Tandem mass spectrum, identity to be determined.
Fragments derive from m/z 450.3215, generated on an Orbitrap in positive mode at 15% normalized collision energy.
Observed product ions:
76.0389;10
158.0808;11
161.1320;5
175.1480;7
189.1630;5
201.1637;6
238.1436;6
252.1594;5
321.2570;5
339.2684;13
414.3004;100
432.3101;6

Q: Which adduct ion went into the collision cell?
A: [M+H]+
Q: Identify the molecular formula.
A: C26H43NO5
Q: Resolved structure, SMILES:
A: CC(CCC(=O)NCC(=O)O)C1CCC2C3C(O)CC4CC(O)CCC4(C)C3CCC12C
Q: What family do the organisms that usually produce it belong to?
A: Hominidae
